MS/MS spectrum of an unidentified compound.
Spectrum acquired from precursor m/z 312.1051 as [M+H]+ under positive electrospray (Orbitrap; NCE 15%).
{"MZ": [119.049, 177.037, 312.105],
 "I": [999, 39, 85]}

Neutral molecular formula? C18H17NO2S
Enter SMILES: Cc1ccccc1C(=O)NCCc1ccc(-c2ccoc2)s1
